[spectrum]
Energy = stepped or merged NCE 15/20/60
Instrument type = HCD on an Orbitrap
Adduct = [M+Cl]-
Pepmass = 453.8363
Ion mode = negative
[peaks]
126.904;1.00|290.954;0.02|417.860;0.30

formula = C12H7I2N
fragments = 417.860 C12H6I2N-
class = Organoheterocyclic compounds > Indoles and derivatives
np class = Alkaloids / Tryptophan alkaloids
smiles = Ic1ccc2[nH]c3ccc(I)cc3c2c1
name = 3,6-Diiodo-9H-carbazole
reported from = Kyrtuthrix maculans
